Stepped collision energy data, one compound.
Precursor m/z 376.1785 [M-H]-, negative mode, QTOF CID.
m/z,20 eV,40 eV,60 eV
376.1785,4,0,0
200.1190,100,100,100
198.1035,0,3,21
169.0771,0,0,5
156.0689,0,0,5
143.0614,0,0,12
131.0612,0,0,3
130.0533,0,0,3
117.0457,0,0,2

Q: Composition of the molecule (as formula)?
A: C21H23N5O2
Q: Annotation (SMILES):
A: C1CC(c2nc3ccccc3[nH]2)CCN1C(=O)NCc1ccc(C(N)=O)cc1
